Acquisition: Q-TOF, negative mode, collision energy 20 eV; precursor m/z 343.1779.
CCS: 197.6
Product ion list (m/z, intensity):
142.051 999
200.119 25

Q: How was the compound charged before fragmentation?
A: [M-H]-
Q: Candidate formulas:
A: C17H32Cl2F2 (+0.8 ppm), C18H24N4O3 (+1.0 ppm), C17H28O7 (+4.9 ppm), C11H21FN10O2 (+5.5 ppm); 43 CHNOPSFCl formulas within 10 ppm
Q: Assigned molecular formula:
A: C18H24N4O3
Q: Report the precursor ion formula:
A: C18H23N4O3-
Q: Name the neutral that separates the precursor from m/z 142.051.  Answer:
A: C12H15N3
Q: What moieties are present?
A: alcohol, urea, benzene ring, pyrazole
Q: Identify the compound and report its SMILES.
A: c1c(NC(=O)NC2(CO)CCOC2)nn(-c2cc(C)cc(C)c2)c1C
Q: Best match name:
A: 3-[1-(3,5-dimethylphenyl)-5-methyl-1H-pyrazol-3-yl]-1-[3-(hydroxymethyl)oxolan-3-yl]urea
